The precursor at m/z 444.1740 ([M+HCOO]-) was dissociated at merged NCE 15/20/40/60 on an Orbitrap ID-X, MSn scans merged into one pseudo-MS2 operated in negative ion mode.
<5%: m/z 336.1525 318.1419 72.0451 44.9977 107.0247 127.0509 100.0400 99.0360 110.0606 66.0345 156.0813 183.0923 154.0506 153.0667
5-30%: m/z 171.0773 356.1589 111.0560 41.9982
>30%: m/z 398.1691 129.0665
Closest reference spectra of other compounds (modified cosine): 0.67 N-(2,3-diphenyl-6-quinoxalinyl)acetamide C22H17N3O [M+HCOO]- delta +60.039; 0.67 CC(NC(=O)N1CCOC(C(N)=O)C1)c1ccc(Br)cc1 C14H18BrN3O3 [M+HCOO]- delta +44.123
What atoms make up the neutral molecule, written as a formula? C19H24F3N3O3
Any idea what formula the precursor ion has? C20H25F3N3O5-
Note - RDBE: 8
Functional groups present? amide; alcohol; tertiary amine; benzene ring; pyrrolidine; trifluoromethyl
Canonical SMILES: CC(=O)N1CC(O)CC1C(=O)NC1CN(CC(F)(F)F)CC1c1ccccc1
